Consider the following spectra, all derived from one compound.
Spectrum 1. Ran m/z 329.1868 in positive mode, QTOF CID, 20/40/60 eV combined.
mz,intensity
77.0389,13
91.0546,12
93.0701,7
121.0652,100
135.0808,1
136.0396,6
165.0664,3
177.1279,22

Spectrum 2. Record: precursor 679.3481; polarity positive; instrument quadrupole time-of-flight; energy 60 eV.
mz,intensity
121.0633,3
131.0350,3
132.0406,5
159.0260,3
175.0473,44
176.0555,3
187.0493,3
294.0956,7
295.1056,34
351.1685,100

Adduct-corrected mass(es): 328.1795 from 329.1868 as [M+H]+; 328.1794 from 679.3481 as [2M+Na]+.
Q: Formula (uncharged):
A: C19H24N2O3
Q: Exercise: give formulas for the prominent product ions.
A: from the [2M+Na]+ precursor, 351.1685 C19H24N2NaO3+; 295.1056 C15H16N2NaO3+; 175.0473 C7H8N2NaO2+
Q: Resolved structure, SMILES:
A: CCC(C)Oc1cc(C)ccc1CNC(=O)c1c[nH]c(C)cc1=O
